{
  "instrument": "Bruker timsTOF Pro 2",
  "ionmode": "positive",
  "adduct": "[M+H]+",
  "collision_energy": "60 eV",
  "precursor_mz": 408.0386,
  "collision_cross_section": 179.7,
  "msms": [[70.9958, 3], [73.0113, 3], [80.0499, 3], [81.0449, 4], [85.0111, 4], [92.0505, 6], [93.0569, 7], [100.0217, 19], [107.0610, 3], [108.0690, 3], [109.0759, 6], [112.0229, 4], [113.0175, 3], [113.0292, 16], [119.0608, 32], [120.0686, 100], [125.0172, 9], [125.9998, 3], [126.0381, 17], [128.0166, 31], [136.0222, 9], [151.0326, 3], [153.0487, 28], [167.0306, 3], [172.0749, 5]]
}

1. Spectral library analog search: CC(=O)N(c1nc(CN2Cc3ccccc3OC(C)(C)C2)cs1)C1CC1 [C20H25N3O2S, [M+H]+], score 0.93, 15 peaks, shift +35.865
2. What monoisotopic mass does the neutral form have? 407.0303
3. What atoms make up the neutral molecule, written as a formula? C17H18BrN3O2S
4. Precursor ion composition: C17H19BrN3O2S+
5. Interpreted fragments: 153.0487 C7H9N2S+, 136.0222 C7H6NS+, 125.9998 C5H4NOS+, 125.0172 C5H5N2S+, 100.0217 C4H6NS+
6. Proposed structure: CC(=O)N(c1nc(CN2CCOc3ccc(Br)cc32)cs1)C1CC1
